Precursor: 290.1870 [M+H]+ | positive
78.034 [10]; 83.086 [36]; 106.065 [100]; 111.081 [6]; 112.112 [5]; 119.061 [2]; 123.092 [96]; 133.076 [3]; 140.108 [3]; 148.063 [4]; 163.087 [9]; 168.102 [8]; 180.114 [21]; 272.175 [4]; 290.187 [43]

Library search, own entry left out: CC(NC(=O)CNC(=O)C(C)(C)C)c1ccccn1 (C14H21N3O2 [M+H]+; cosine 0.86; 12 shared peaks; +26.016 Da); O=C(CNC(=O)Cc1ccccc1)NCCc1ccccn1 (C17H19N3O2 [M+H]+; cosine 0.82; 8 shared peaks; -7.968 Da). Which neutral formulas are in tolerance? C16H23N3O2 (+2.4 ppm), C14H28NO3P (-3.3 ppm), C15H28ClNO2 (-3.9 ppm), C11H24ClN7 (+5.4 ppm), C11H23F4N3O (+6.9 ppm); 9 CHNOPSFCl formulas within 10 ppm. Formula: C16H23N3O2. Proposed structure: C1CCCCC1C(=O)NCC(=O)NC(C)c1ccccn1. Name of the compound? 2-(cyclohexylformamido)-N-[1-(pyridin-2-yl)ethyl]acetamide. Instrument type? Bruker timsTOF Pro 2. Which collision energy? stepped 20/40/60 eV. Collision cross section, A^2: 169.7.
